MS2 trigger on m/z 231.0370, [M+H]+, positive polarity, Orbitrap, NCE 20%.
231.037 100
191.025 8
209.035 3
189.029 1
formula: C9H5F3N2O2
fragments: 191.025 C9H4FN2O2+
groups: carboxylic acid, pyridine, imidazole, trifluoromethyl
smiles: O=C(O)c1c(C(F)(F)F)nc2ccccn12
